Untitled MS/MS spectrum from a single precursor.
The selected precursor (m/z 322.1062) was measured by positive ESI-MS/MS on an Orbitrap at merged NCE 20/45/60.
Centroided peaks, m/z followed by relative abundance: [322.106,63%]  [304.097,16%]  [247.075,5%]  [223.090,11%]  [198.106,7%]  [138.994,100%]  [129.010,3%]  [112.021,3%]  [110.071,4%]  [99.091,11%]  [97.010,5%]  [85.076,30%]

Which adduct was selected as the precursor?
[M+H]+
Observed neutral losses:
H2O (water) to 304.097
Formula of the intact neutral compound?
C14H16ClN5O2
Report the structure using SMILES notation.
COc1nc(CNC(=O)c2ccccc2Cl)nc(N(C)C)n1
